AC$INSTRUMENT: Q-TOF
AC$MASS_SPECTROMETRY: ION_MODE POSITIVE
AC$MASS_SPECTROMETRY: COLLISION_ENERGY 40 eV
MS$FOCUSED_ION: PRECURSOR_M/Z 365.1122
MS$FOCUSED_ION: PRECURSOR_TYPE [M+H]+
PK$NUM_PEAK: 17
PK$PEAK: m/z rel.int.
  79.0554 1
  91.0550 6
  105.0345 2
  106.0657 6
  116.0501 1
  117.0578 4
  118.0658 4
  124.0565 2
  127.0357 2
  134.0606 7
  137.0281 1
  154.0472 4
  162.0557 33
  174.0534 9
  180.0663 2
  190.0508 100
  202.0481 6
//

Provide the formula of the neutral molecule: C18H15F3N2O3
Deduced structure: O=C1OCCN1c1cccc(C(=O)N(CC(F)F)c2ccc(F)cc2)c1
